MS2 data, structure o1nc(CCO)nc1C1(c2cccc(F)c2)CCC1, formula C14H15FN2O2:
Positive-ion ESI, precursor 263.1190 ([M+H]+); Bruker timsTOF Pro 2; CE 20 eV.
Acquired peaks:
# intense (>30%)
135.061, 149.077, 235.088, 263.120
# moderate (5-30%)
121.045, 164.087, 192.083, 217.078
CCS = 155.3
